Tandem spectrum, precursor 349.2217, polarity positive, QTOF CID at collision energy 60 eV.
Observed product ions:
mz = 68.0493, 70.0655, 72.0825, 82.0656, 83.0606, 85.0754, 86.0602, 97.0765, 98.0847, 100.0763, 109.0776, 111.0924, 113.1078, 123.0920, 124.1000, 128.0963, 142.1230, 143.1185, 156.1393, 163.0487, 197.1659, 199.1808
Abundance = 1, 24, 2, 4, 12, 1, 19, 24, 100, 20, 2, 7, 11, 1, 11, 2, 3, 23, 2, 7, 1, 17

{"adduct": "[M+H]+", "formula": "C16H27F3N4O", "smiles": "CC(C)(C)C(O)CN1CCN(Cc2nccn2CC(F)(F)F)CC1"}
